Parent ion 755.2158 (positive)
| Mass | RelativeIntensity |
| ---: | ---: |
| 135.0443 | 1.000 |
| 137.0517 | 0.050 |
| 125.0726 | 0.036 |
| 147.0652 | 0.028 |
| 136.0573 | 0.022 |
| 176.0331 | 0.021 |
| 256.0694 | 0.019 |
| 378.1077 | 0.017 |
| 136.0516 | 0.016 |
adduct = [2M+H]+
formula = C17H19N3O5S
fragments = 135.0443 C8H7O2+
diagnostic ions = 135.0443 = methylenedioxybenzyl or methoxybenzoyl
rdbe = 10
smiles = CC(NC(=O)NCc1ccc2c(c1)OCO2)c1cccc(S(N)(=O)=O)c1
instrument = Bruker timsTOF Pro 2
collision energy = 60 eV
ccs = 253.9
